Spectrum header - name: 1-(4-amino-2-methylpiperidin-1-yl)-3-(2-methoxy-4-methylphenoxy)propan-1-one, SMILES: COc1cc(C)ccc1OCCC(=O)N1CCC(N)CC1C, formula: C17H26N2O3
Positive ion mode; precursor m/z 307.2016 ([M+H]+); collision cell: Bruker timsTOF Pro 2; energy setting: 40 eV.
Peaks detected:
{"mz": [98.097, 136.053, 169.135, 151.076, 99.056, 127.087, 109.077, 123.081], "intensity": [100, 74, 25, 19, 14, 8, 7, 7], "label": ["C6H12N+", "C8H8O2+", "C9H17N2O+", "C9H11O2+", "C4H7N2O+", "C6H11N2O+", "C6H9N2+", "C8H11O+"]}
Ion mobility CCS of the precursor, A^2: 176.8
